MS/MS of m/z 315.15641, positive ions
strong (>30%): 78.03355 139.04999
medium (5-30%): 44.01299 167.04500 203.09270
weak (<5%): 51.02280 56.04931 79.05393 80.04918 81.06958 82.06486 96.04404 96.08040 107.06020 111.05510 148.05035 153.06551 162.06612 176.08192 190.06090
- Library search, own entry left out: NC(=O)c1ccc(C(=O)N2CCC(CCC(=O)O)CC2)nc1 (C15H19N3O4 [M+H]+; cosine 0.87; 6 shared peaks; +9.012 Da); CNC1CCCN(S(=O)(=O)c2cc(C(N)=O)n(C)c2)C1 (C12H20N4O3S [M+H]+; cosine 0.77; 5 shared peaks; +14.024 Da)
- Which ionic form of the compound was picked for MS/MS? [M+H]+
- Monoisotopic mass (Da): 314.1491
- Candidate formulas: C15H18N6O2 (0.0 ppm), C10H19ClN10 (+2.8 ppm), C20H20F2O (+2.9 ppm), C12H24F2N2O3S (+5.0 ppm); 20 CHNOPSFCl formulas within 5 ppm
- Give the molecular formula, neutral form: C15H18N6O2
- Assigned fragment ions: 78.03355 C5H4N+; 44.01299 CH2NO+
- Suggested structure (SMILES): O=C(c1ccc(C(N)=O)cn1)N1CCCC(Cn2ccnn2)C1
- Instrument: Orbitrap ID-X
- Energy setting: 60% (normalized)
